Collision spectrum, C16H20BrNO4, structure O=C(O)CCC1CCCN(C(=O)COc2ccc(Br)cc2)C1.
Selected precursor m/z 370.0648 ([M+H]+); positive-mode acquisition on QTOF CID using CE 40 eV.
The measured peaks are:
strong (>30%): 126.092 [C7H12NO+] 140.108 [C8H14NO+] 154.950 [C6H4Br+] 156.966 [C6H6Br+] 184.960 [C7H6BrO+] 324.060 [C15H19BrNO2+]
medium (5-30%): 78.048 [C6H6+] 84.082 [C5H10N+] 96.082 [C6H10N+] 112.076 [C6H10NO+] 154.124 [C9H16NO+] 156.103 [C8H14NO2+]
CCS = 180.4
